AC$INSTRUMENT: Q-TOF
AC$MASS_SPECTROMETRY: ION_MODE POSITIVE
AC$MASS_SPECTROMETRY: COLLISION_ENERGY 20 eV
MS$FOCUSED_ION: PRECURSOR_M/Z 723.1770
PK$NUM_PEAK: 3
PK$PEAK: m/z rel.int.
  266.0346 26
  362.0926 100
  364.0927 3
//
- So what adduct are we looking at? [2M+H]+
- Give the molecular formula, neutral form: C15H15N5O4S
- Give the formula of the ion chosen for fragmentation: C30H31N10O8S2+
